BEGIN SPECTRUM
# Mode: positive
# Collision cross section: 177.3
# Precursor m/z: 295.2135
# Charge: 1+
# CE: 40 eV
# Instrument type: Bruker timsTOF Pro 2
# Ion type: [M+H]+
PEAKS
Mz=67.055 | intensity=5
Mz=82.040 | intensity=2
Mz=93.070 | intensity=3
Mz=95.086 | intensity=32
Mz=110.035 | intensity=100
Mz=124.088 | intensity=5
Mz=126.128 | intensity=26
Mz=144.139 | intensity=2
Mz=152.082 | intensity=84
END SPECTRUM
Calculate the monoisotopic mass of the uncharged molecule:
294.2056
Provide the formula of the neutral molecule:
C15H26N4O2
Identify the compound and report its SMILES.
N(C(=O)N(C)CC1CCCCC1O)c1cnn(CCC)c1
Library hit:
1-[(2-hydroxycyclohexyl)methyl]-1-methyl-3-(1-propyl-1H-pyrazol-4-yl)urea
